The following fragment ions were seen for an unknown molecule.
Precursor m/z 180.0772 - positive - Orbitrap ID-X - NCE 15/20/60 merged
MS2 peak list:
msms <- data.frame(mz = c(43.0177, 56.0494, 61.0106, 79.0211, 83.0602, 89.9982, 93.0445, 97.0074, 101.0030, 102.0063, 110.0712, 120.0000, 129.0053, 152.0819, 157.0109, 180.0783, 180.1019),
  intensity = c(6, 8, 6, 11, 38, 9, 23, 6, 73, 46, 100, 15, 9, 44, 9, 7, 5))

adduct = [M+H-H2O]+
formula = C8H11N3O3
rdbe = 5
class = Amino acids, peptides, and analogues
np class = Amino acids and Peptides; Small peptides; Dipeptides
smiles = CC(=O)NC(Cc1cnc[nH]1)C(=O)O
name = N-Acetyl-L-histidine
reported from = Caenorhabditis elegans
